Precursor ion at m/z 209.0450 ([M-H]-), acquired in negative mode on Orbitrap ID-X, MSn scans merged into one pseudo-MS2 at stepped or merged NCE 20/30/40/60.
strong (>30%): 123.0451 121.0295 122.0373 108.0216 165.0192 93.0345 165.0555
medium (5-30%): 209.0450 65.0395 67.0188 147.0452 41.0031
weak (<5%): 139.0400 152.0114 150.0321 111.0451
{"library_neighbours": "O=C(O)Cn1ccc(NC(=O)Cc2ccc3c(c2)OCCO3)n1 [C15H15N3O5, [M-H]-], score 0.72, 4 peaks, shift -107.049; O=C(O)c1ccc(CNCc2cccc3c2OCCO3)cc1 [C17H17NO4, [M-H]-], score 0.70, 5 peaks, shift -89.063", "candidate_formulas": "C5H11ClN4O3 (+1.5 ppm), C8H12F2O2S (-1.6 ppm), C10H10O5 (-2.6 ppm), C6H6F4N4 (-2.8 ppm), C11H11FOS (+3.9 ppm)", "formula": "C10H10O5", "smiles": "CC1OC(=O)c2c(O)ccc(O)c2C1O", "reported_from": "Paraconiothyrium sporulosum"}
